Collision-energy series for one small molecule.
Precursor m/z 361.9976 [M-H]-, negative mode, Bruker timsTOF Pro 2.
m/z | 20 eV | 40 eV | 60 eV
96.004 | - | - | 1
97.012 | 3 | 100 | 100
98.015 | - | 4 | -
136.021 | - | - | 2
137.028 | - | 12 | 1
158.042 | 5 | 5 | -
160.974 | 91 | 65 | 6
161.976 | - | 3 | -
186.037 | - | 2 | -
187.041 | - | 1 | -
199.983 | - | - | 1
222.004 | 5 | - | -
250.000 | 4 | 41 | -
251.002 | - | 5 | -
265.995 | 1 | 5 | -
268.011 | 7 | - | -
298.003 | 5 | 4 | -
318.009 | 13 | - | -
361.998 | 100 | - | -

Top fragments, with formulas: 318.009 C12H10F2NO3S2-, 250.000 C11H8NO2S2-, 160.974 C5H5O2S2-
Candidate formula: C13H11F2NO5S2
Inferred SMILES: Cc1ccc(S(=O)(=O)Nc2ccc(OC(F)F)c(C(=O)O)c2)s1
